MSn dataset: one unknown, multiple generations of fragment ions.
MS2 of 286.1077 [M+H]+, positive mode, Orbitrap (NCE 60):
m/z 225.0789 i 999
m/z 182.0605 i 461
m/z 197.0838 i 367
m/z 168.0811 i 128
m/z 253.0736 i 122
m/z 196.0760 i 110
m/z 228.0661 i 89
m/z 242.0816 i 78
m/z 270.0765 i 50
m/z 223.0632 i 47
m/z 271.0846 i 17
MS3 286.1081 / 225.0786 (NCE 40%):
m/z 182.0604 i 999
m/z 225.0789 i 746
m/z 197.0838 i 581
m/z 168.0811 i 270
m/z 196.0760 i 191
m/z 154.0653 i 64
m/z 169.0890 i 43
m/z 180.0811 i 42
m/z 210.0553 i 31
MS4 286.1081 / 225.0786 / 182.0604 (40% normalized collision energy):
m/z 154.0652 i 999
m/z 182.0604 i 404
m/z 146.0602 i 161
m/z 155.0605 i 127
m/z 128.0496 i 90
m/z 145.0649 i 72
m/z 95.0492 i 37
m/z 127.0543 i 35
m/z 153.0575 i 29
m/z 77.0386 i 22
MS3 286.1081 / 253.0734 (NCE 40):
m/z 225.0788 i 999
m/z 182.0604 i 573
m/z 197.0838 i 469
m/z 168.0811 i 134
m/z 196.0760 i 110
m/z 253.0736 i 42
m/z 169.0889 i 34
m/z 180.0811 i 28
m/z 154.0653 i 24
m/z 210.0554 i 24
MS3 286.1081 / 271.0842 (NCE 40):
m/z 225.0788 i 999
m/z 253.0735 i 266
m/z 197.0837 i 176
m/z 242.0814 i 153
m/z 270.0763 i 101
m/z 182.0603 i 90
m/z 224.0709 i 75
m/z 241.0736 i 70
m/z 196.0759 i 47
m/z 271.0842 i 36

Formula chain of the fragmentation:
C16H16NO4+, minus C2H5O2 gives C14H11NO2+, minus C2H3O gives C12H8NO+
C16H16NO4+, minus CH5O gives C15H11NO3+
C16H16NO4+, minus CH3 gives C15H13NO4+
Formula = C16H15NO4
Smiles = COc1cc2c(c(OC)c1O)c(=O)c1ccccc1n2C
